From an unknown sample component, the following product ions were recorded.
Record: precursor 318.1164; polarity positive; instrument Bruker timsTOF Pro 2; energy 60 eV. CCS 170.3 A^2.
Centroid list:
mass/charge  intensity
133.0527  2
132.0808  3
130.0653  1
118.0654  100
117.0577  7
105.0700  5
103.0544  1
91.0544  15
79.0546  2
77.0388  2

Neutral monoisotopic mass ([M+H]+): 318.1164 - 1.0073 = 317.1091 Da
Elemental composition C17H19NO3S (+1.8 ppm, RDBE 9), picked from 49 formulas within 10 ppm.
Observed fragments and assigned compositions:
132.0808 C9H10N+, loss of C8H10O3S
118.0654 C8H8N+, loss of C9H12O3S
117.0577 C8H7N+, loss of C9H13O3S
105.0700 C8H9+, loss of C9H11NO3S
91.0544 C7H7+, loss of C10H13NO3S; benzyl/tropylium
Cleaved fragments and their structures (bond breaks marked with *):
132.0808 *N1c2ccccc2CC1C
118.0654 *C1Cc2ccccc2N1*
117.0577 *C1Cc2ccccc2N1*
Final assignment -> 1-(2-methoxy-5-methylbenzenesulfonyl)-2-methyl-2,3-dihydro-1H-indole, C17H19NO3S, c1(C)ccc(OC)c(S(=O)(=O)N2c3ccccc3CC2C)c1
